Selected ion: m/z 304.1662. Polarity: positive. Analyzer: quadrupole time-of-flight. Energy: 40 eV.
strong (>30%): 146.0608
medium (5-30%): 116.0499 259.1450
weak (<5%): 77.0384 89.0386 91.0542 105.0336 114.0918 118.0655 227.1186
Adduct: [M+H]+
Formula: C16H21N3O3
Precursor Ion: C16H22N3O3+
Fragments: 259.1450 C15H19N2O2+, 146.0608 C9H8NO+, 116.0499 C8H6N+, 91.0542 C7H7+, 89.0386 C7H5+
Groups: amide, methoxy, tertiary amine, nitrile, benzene ring, pyrrolidine
Smiles: COCC1(C(N)=O)CCCN1Cc1ccc(C#N)c(OC)c1
